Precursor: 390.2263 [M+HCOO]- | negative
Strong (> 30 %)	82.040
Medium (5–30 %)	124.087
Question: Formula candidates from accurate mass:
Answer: C17H27N7O (+1.1 ppm), C14H28FN7O2 (-2.2 ppm), C15H32N5O2P (-3.7 ppm), C16H31N3O5 (+5.0 ppm); 10 CHNOPSFCl formulas within 5 ppm
Question: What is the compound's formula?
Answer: C17H27N7O
Question: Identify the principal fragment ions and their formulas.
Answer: 124.087 C6H10N3-; 82.040 C3H4N3-
Question: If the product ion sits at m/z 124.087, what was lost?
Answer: C12H18N4O3
Question: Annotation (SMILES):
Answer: CCCn1nccc1NC(=O)NC1CCCN(c2cc(C)nn2C)C1
Question: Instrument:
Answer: Orbitrap ID-X
Question: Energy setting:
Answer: NCE 60%
